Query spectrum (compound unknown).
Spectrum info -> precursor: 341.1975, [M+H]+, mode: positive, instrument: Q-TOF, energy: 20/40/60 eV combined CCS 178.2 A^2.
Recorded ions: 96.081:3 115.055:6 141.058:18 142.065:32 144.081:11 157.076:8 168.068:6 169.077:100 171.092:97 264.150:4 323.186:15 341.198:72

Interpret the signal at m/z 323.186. C19H23N4O+. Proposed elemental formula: C19H24N4O2. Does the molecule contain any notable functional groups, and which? amide, alcohol, tertiary amine, pyridine, piperidine. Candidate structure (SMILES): C(=O)(CC1(O)CCCN(Cc2ccc(-c3ccccn3)nc2)C1)NC.
